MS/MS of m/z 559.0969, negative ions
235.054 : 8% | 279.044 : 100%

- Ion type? [2M-H]-
- What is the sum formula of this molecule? C12H12N2O4S
- Instrument: Bruker timsTOF Pro 2
- CE: 20 eV
- Collision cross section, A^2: 212.6
